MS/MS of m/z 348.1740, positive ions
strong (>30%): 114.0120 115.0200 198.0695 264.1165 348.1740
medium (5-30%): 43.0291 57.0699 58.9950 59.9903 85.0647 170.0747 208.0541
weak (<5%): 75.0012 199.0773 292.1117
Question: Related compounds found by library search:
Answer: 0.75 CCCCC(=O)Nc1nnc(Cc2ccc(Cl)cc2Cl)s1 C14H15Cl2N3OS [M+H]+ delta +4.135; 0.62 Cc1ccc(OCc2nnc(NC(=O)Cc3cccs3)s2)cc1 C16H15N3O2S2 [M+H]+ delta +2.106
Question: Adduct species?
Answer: [M+H]+
Question: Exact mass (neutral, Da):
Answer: 347.1667
Question: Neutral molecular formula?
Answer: C18H25N3O2S
Question: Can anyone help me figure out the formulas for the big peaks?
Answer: 264.1165 C13H18N3OS+, 208.0541 C9H10N3OS+, 198.0695 C8H12N3OS+, 170.0747 C7H12N3S+, 115.0200 C3H5N3S+, 114.0120 C3H4N3S+, 85.0647 C5H9O+, 57.0699 C4H9+
Question: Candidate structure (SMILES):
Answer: CCCCC(=O)Nc1nnc(COc2ccc(C(C)(C)C)cc2)s1
Question: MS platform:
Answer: Orbitrap ID-X
Question: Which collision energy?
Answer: merged NCE 20/30/60
